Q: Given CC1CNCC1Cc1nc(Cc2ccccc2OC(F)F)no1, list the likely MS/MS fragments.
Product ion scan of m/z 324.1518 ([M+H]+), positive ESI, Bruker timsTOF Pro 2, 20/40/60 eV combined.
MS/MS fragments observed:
+ [up to 5%]	77.039; 79.054; 304.145
++ [5 to 30%]	82.065; 83.029; 91.055; 96.081; 107.050; 126.092; 131.059; 146.060; 157.047; 159.056
+++ [over 30%]	109.045; 284.140; 324.152
